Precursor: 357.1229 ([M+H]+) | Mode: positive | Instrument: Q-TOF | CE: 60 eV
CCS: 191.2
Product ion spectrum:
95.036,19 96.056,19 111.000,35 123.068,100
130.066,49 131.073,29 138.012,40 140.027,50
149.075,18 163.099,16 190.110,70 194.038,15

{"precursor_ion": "C17H18ClN6O+", "fragments": "140.027 C7H7ClN+; 138.012 C7H5ClN+; 131.073 C9H9N+; 130.066 C9H8N+; 111.000 C6H4Cl+", "formula": "C17H17ClN6O", "rdbe": "12", "smiles": "CCc1cc(NC2CCN(c3cccc(Cl)c3)C2=O)n2ncnc2n1"}
